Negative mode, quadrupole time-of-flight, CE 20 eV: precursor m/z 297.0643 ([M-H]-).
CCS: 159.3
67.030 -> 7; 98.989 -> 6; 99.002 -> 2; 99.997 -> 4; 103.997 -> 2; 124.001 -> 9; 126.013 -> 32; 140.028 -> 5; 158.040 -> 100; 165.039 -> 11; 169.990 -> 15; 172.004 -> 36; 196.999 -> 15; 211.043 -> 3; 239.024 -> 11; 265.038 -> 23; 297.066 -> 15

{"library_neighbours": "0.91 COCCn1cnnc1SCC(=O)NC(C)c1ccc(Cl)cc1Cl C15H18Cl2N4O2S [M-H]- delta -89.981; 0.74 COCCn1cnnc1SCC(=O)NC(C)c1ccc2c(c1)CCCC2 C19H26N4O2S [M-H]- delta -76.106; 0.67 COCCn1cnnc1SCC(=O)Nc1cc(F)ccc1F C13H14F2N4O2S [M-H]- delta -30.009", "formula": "C9H13F3N4O2S", "fragments": "265.038 C8H8F3N4OS-; 172.004 C4H5F3NOS-; 169.990 C4H3F3NOS-; 158.040 C5H8N3OS-; 126.013 C4H4N3S-", "smiles": "COCCn1cnnc1SCC(=O)NCC(F)(F)F"}
